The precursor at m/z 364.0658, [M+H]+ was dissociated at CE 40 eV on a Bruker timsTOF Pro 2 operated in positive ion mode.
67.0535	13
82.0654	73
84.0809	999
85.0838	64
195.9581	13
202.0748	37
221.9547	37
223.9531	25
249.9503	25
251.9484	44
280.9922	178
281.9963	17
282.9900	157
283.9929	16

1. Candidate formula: C16H18BrN3O2
2. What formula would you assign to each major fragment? 280.9922 C11H10BrN2O2+, 221.9547 C9H5BrNO+, 202.0748 C11H10N2O2+, 84.0809 C5H10N+, 82.0654 C5H8N+
3. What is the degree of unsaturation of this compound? 9
4. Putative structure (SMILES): CN(C(=O)c1cc(=O)[nH]c2c(Br)cccc12)C1CCNCC1
